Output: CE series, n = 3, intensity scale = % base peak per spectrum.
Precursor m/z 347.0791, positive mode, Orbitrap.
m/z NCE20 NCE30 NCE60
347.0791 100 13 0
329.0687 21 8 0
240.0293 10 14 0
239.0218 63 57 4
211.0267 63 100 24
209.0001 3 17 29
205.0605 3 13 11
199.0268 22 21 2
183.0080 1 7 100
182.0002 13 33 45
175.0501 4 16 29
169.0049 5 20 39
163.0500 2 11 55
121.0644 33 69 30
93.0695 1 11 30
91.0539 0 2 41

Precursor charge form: [M+H]+. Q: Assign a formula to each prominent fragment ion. 329.0687 C17H14ClN2O3+; 239.0218 C10H8ClN2O3+; 211.0267 C9H8ClN2O2+; 205.0605 C10H9N2O3+; 199.0268 C8H8ClN2O2+; 182.0002 C8H5ClNO2+; 175.0501 C9H7N2O2+; 163.0500 C8H7N2O2+. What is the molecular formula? C17H15ClN2O4. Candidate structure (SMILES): Cc1ccc(OCC(=O)NN=Cc2cc3c(cc2Cl)OCO3)cc1.
